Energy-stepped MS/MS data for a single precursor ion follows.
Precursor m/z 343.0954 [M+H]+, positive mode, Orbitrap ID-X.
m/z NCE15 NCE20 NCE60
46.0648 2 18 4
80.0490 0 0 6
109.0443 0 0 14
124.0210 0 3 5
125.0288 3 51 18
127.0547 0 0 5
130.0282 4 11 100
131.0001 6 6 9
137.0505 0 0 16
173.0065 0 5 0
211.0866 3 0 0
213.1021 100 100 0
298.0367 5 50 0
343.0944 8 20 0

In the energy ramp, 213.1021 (C13H13N2O+) starts as the base peak and 130.0282 (C8H4NO+) ends as it.
Question: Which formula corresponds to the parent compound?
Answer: C17H15ClN4O2
Question: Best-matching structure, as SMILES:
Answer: c1(C#N)cccc(C(=O)N2CCC(Oc3ncc(Cl)cn3)CC2)c1
